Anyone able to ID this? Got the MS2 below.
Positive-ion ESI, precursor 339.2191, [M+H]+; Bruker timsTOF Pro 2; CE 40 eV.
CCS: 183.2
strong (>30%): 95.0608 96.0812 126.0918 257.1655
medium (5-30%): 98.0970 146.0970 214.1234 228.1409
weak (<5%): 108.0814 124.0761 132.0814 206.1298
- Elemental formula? C20H26N4O
- Best-matching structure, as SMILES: CC1Cc2ccccc2N1C(=O)C1CCN(Cc2nccn2C)CC1
